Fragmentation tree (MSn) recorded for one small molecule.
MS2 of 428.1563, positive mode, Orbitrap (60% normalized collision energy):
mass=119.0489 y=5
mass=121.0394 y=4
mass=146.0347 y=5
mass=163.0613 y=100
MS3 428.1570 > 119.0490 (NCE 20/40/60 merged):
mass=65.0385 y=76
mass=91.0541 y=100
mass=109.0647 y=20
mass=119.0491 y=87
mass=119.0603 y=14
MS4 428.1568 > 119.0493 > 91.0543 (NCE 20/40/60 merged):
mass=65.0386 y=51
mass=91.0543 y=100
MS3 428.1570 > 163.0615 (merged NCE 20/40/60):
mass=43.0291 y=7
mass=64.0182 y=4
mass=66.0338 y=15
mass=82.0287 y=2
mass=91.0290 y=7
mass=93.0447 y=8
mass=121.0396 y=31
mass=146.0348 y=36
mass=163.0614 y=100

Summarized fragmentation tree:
C20H22N5O6+ -(C12H15N5O5)-> C8H7O+ -(CO)-> C7H7+
C20H22N5O6+ -(C13H15NO5)-> C7H7N4O+
Give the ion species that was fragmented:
[M+H]+
What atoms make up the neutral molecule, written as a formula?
C20H21N5O6
Which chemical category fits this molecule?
Amino acids, peptides, and analogues
Give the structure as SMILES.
Nc1nc(=O)c2c(CCc3ccc(C(=O)NC(CCC(=O)O)C(=O)O)cc3)c[nH]c2[nH]1
